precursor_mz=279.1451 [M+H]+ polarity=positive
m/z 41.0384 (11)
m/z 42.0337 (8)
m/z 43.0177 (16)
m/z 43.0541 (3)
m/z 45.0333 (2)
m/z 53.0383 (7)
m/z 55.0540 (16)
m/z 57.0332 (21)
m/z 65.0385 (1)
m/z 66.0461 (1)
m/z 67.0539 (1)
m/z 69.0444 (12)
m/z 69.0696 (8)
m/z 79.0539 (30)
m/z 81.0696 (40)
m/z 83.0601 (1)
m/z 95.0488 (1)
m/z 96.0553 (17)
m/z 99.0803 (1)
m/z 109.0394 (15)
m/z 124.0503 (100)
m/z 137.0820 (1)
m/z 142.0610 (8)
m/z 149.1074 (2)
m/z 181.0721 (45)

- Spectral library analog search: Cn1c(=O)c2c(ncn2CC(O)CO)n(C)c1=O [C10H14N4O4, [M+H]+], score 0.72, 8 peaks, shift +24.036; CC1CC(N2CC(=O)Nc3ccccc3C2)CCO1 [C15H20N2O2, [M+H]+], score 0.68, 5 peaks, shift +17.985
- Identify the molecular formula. C13H18N4O3
- Annotate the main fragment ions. 181.0721 C7H9N4O2+, 81.0696 C6H9+, 79.0539 C6H7+, 69.0696 C5H9+, 57.0332 C3H5O+, 55.0540 C4H7+, 43.0177 C2H3O+, 41.0384 C3H5+
- Elucidated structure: Cn1c(=O)c2c(ncn2CC2CCCOC2)n(C)c1=O
- Identity: 1,3-Dimethyl-7-(oxan-3-ylmethyl)purine-2,6-dione
- Instrument: Orbitrap ID-X
- Energy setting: 60% (normalized)
